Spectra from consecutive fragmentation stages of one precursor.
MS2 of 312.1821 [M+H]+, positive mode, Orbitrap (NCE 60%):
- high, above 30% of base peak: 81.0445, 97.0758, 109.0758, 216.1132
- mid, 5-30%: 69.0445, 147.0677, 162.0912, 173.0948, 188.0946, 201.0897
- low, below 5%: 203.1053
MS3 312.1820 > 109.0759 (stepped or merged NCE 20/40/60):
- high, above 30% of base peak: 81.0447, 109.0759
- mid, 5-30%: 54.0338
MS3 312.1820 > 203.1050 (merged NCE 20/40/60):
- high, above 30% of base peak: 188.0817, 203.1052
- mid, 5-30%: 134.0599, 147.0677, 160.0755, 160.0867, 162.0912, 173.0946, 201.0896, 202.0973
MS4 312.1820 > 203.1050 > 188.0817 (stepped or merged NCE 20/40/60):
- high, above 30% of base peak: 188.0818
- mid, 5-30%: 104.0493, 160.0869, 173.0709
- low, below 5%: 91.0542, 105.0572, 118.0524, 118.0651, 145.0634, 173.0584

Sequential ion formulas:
C17H22N5O+ -(C11H13N3O)-> C6H9N2+
C17H22N5O+ -(C6H9N2)-> C11H13N3O+ -(CH3)-> C10H10N3O+
Question: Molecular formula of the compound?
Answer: C17H21N5O
Question: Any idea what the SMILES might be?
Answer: CCn1ccnc1CNc1ncc(-c2ccc(OC)cc2)n1C
